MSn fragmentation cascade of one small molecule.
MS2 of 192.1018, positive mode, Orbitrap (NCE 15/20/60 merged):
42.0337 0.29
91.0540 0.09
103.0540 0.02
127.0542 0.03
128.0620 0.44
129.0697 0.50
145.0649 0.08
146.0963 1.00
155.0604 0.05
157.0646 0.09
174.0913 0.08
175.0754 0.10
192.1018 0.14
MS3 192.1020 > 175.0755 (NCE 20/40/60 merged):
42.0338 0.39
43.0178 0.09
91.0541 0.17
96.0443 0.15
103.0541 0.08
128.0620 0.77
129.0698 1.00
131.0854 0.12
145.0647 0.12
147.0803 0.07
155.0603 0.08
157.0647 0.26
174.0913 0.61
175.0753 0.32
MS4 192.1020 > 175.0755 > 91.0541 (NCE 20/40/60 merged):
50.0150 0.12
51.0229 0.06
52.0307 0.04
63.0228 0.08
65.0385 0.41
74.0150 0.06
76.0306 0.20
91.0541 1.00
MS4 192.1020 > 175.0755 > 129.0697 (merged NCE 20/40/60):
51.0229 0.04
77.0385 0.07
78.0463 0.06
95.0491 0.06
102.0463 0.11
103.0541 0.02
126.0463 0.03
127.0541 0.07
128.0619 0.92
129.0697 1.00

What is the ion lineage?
C11H14NO2+ -(H3N)-> C11H11O2+ -(C4H4O2)-> C7H7+
C11H14NO2+ -(H3N)-> C11H11O2+ -(CH2O2)-> C10H9+
What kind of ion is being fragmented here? [M+H]+
Molecular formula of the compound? C11H13NO2
Candidate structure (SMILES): NC1(C(=O)O)CC(c2ccccc2)C1
